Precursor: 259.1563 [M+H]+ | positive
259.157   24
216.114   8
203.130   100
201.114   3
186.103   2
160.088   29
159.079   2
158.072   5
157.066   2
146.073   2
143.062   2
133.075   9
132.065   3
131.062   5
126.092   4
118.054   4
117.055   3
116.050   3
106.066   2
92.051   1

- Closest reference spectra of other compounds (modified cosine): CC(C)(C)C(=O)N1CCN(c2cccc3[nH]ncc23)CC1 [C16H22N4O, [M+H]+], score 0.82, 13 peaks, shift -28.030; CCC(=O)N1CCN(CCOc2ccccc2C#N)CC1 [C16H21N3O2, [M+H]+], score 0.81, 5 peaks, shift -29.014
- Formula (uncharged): C14H18N4O
- Which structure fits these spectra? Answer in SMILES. CCC(=O)N1CCN(c2cccc3[nH]ncc23)CC1
- MS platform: Bruker timsTOF Pro 2
- CE: 20/40/60 eV combined
